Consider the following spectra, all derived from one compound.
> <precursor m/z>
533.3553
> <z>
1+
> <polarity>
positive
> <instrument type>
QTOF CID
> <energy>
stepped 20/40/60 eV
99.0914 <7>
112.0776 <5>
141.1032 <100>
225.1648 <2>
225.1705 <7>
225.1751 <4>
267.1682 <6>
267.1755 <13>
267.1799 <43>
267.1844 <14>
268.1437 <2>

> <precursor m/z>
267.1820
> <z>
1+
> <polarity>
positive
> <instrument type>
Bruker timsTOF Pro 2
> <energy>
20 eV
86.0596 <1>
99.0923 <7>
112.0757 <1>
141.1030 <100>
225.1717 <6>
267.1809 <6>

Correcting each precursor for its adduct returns 266.1740 from 533.3553 as [2M+H]+; 266.1747 from 267.1820 as [M+H]+.
Formula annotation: C13H22N4O2. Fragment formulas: from the [2M+H]+ precursor, 267.1799 C13H23N4O2+, 225.1705 C11H21N4O+, 141.1032 C7H13N2O+, 112.0776 C6H10NO+, 99.0914 C5H11N2+. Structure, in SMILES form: CC(=O)N1CCN(Cc2nnc(C(C)(C)C)o2)CC1.
